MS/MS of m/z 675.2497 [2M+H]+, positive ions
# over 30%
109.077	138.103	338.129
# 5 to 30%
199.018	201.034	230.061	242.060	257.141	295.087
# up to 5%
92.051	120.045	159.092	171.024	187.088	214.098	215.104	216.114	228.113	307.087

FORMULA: C14H19N5O3S
GROUPS: amide, sulfonamide, pyridine, pyrazole
SMILES: Cc1ncc(S(N)(=O)=O)cc1C(=O)N(C)Cc1cnn(C)c1C
INSTRUMENT: Bruker timsTOF Pro 2
COLLISION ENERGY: 60 eV
CCS: 230.5
